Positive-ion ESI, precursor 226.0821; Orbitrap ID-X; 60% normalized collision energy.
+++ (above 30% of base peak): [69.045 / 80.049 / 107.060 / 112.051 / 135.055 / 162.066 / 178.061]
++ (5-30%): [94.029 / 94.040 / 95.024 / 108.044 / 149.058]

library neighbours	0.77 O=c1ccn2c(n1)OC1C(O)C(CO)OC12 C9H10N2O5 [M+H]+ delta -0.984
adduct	[M+H]+
neutral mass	225.0750
candidate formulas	C7H13F2N3OS (+0.4 ppm), C9H11N3O4 (-0.6 ppm), C9H17ClFNS (-2.7 ppm)
formula	C9H11N3O4
fragments	178.061 C8H8N3O2+; 162.066 C8H8N3O+; 135.055 C7H7N2O+; 112.051 C4H6N3O+; 95.024 C4H3N2O+
smiles	N=c1ccn2c(n1)OC1C(O)C(CO)OC12
